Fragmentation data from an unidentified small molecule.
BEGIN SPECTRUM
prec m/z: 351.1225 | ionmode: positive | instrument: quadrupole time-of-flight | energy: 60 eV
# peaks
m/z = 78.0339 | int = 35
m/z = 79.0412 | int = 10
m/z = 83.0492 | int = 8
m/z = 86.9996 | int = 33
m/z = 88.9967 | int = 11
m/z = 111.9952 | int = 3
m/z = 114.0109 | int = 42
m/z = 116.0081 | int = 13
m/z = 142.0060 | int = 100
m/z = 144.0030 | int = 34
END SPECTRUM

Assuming [M+H]+, subtracting the adduct gives 351.1225 - 1.0073 = 350.1152 Da for the neutral.
Of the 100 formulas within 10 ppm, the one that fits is C16H19ClN4O3 (+1.9 ppm, RDBE 9).
Identify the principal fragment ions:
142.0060 C6H5ClNO+, loss of C10H15N3O2
114.0109 C5H5ClN+, loss of C11H15N3O3
83.0492 C5H7O+, loss of C11H13ClN4O2
79.0412 C5H5N+, loss of C11H15ClN3O3
78.0339 C5H4N+, loss of C11H16ClN3O3
Cleaved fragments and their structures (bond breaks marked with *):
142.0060 *C(=O)c1cc(Cl)cn1C
114.0109 *c1cc(Cl)cn1C
83.0492 *CC1CCOC1*
79.0412 *c1cc(*)n(C)c1
Pretty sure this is Cn1cc(Cl)cc1C(=O)NCC1CCOC1c1nc(C2CC2)no1 - formula checks out as C16H19ClN4O3.
